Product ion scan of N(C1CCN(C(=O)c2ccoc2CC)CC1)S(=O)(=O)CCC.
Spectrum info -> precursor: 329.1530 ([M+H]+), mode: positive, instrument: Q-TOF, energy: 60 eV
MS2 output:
HIGH [above 30% of base peak] | 123.045
MID [5-30%] | 67.054 80.026 95.049 108.021
LOW [below 5%] | 65.039
CCS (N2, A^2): 175.4
